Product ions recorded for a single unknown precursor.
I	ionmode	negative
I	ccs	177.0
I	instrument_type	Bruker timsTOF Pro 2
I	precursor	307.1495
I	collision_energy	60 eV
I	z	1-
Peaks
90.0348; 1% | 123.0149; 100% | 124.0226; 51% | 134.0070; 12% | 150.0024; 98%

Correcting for [M-H]-, the parent compound comes out at 307.1495 + 1.0073 = 308.1568 Da.
26 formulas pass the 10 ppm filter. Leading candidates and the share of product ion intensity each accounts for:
C13H25FN2O3S -0.7 ppm, 58%
C9H24N8S2 +0.8 ppm, 58%
C16H24N2O2S +3.0 ppm, 100%
C11H25ClN6S +5.8 ppm, 95%
C11H22F2N6S -8.7 ppm, 58%
Looks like C16H24N2O2S is the answer: fragments fit, +3.0 ppm, RDBE 6.
Explaining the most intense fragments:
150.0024 C7H4NOS-, loss of C9H19NO
134.0070 C7H4NS-, loss of C9H19NO2
124.0226 C6H6NS-, loss of C10H17NO2
123.0149 C6H5NS-, loss of C10H18NO2
Product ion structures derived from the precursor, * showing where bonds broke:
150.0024 *Sc1ccccc1NC(*)=O
124.0226 *Nc1ccccc1S*
123.0149 *Nc1ccccc1S*
Answer: C16H24N2O2S, CC(C)Sc1ccccc1NC(=O)CNC(=O)C(C)(C)C
